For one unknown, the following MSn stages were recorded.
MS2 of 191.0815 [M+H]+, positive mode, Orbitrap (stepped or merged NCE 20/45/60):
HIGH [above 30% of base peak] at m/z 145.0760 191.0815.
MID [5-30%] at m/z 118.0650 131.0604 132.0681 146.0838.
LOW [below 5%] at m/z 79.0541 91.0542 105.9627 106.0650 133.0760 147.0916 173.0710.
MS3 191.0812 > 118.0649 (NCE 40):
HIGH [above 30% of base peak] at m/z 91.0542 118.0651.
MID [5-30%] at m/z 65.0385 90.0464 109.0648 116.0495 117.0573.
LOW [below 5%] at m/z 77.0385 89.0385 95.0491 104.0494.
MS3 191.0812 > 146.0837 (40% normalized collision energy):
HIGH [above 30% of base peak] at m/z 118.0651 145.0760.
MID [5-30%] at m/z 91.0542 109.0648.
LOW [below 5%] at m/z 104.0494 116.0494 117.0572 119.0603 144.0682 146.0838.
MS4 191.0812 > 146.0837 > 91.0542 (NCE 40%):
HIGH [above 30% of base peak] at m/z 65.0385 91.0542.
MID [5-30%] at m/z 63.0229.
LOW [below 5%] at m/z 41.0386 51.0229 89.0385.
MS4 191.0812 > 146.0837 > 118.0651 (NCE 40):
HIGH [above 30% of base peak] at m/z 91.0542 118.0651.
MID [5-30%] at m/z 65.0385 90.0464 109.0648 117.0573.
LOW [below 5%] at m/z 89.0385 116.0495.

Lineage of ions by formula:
C10H11N2O2+ -(CHO2)-> C9H10N2+ -(CH2N)-> C8H8N+
1. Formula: C10H10N2O2
2. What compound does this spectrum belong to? 2-(6-methyl-1H-1,3-benzodiazol-1-yl)acetic acid
3. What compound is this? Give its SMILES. Cc1ccc2ncn(CC(=O)O)c2c1
